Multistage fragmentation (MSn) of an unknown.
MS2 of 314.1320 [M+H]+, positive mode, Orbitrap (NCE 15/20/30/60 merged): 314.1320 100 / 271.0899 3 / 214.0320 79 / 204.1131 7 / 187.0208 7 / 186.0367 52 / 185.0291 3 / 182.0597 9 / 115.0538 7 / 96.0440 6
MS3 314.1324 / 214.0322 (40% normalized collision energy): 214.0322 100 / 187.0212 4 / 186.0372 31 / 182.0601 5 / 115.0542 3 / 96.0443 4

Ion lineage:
C17H20N3OS+, minus C5H12N2 gives C12H8NOS+
Formula: C17H19N3OS
Smiles: CN1CCN(C(=O)c2cccnc2Sc2ccccc2)CC1
Name: 1-methyl-4-{[2-(phenylsulfanyl)-3-pyridinyl]carbonyl}piperazine
